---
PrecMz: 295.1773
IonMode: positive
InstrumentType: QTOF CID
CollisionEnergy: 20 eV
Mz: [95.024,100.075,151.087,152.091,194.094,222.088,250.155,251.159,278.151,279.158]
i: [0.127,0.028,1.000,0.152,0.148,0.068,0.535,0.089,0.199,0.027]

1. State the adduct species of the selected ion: [M+H]+
2. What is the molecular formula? C14H22N4O3
3. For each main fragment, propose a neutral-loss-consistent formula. 278.151 C14H20N3O3+; 250.155 C13H20N3O2+; 151.087 C8H11N2O+
4. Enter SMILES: COC1CC(C(N)=O)N(C(=O)c2cnn(C(C)(C)C)c2)C1
